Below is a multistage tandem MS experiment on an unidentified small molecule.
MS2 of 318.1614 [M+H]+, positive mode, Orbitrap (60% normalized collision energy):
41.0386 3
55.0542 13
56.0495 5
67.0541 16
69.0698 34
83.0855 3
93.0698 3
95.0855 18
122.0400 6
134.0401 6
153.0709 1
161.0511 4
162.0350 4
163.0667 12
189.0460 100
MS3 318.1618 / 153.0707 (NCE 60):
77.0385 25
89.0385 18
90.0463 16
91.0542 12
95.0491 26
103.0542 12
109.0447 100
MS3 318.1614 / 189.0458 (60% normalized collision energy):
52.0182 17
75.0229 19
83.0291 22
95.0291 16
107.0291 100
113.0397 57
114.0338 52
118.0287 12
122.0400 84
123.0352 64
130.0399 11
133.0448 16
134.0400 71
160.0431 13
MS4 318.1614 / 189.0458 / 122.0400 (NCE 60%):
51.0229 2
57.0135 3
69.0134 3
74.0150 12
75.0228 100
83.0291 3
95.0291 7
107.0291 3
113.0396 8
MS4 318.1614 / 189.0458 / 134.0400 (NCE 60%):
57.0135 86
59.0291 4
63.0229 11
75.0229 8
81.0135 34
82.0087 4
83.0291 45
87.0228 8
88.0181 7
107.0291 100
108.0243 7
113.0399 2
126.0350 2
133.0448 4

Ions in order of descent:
C17H21FN3O2+, minus C7H15NO gives C10H6FN2O+, minus C2HNO gives C8H5FN+
- Neutral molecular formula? C17H20FN3O2
- Molecular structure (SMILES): CC1(C)CC(NC(=O)c2cnn(-c3ccccc3F)c2)CCO1
